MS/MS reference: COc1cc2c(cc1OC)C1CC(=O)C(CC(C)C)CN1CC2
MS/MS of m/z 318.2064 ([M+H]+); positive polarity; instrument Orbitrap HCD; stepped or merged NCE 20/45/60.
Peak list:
[121.0646, 33]
[145.0648, 33]
[146.0726, 28]
[150.0675, 56]
[160.0883, 175]
[165.0910, 171]
[176.0835, 82]
[177.0913, 70]
[190.0864, 72]
[191.1067, 225]
[192.1020, 58]
[205.1100, 38]
[206.1177, 116]
[220.1331, 154]
[276.1955, 51]
[318.2060, 999]
